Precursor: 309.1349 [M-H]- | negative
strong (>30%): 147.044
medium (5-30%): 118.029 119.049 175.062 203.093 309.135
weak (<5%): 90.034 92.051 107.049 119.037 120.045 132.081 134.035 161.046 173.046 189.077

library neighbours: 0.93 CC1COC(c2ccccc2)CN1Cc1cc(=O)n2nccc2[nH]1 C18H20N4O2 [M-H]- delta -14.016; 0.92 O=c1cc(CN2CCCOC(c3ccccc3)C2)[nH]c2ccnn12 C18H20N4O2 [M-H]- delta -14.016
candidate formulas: C17H18N4O2 (-2.6 ppm), C10H23FN6S2 (+3.9 ppm), C16H23ClN2O2 (-8.5 ppm), C11H20F2N4O4 (-9.9 ppm); 32 CHNOPSFCl formulas within 10 ppm
formula: C17H18N4O2
smiles: O=c1cc(CN2CCOC(c3ccccc3)C2)[nH]c2ccnn12
instrument: Bruker timsTOF Pro 2
collision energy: 40 eV
ccs: 180.8
